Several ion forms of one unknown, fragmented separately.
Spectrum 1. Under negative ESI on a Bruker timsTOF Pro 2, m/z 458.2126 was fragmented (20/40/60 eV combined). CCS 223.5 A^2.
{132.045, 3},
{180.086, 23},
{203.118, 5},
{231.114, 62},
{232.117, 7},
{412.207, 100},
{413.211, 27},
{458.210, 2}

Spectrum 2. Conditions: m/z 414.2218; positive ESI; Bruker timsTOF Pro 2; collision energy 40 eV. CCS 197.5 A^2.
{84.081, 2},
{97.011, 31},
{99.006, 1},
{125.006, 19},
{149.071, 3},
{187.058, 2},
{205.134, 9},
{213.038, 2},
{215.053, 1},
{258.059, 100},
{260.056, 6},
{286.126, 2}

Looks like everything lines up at 413.2144 from 458.2126 as [M+HCOO]-, 413.2145 from 414.2218 as [M+H]+ neutral.
{"formula": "C23H31N3O2S", "fragments": "from the [M+HCOO]- precursor, 412.207 C23H30N3O2S-, 231.114 C13H15N2O2-, 203.118 C12H15N2O-, 180.086 C10H14NS-", "smiles": "CCC(C)NC(=O)c1cccc(CNC(=O)c2ccc(CN3CCCCC3)s2)c1"}
